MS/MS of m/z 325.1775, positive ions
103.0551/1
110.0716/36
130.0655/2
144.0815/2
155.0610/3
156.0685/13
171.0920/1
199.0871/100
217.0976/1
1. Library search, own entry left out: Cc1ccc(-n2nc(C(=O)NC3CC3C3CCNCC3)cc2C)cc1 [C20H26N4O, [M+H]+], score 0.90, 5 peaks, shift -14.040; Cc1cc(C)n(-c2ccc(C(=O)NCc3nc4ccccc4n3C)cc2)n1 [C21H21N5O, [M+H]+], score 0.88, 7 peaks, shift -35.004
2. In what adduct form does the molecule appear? [M+H]+
3. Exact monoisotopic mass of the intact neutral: 324.1699
4. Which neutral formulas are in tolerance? C17H20N6O (+1.1 ppm), C16H33ClS2 (-3.1 ppm), C12H20F4N6 (+5.1 ppm), C17H25FN2OS (+9.4 ppm); 33 CHNOPSFCl formulas within 10 ppm
5. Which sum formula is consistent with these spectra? C17H20N6O
6. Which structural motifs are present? amide, benzene ring, pyrazole
7. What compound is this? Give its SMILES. Cc1ccc(-n2nc(C(=O)NC(C)c3ncn(C)n3)cc2C)cc1
8. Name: 5-methyl-N-[1-(1-methyl-1H-1,2,4-triazol-3-yl)ethyl]-1-(4-methylphenyl)-1H-pyrazole-3-carboxamide
9. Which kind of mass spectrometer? Bruker timsTOF Pro 2
10. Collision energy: 40 eV
11. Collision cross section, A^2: 186.1
